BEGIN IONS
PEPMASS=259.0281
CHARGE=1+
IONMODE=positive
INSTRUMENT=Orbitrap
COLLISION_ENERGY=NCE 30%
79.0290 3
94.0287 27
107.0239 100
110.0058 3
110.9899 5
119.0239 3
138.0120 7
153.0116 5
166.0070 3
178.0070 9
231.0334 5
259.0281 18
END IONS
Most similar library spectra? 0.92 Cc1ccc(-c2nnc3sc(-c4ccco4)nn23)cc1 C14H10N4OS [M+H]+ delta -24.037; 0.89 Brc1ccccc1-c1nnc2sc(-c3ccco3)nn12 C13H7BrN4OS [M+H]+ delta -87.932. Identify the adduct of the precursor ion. [M+H]+. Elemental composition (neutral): C11H6N4O2S. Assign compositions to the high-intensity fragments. 231.0334 C10H7N4OS+. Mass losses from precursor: CO (carbon monoxide) to 231.0334. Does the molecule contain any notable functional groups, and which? furan. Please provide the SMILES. c1coc(-c2nn3c(-c4ccco4)nnc3s2)c1.
